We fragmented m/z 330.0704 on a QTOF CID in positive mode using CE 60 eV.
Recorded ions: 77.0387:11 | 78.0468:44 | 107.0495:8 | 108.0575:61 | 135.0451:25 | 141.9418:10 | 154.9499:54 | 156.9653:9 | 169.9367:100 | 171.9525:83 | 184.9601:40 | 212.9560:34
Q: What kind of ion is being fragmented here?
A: [M+H]+
Q: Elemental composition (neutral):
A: C14H20BrNO3
Q: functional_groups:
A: amide; alcohol; methoxy; benzene ring; aryl bromide
Q: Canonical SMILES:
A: COc1ccc(Br)c(C(=O)NC(C)(C)C(C)(C)O)c1
